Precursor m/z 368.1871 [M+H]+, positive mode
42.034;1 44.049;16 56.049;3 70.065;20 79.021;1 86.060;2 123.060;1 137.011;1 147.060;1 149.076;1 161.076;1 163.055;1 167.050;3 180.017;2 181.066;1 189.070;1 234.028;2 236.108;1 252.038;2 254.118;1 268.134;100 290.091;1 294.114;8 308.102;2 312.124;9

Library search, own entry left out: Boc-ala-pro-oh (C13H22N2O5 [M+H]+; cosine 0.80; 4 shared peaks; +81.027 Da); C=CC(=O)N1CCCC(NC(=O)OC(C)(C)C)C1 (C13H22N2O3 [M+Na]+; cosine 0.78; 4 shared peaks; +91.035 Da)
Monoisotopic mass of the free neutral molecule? 367.1795
Proposed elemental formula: C19H26FNO5
What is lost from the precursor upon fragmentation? C5H8O2 (a Boc group, as isobutene + CO2) to 268.134
Calculate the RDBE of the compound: 7
Putative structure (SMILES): COC(=O)c1cc(C2CCN(C(=O)OC(C)(C)C)CC2CO)ccc1F
Which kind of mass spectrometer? Orbitrap ID-X
CE: NCE 15/20/60 merged
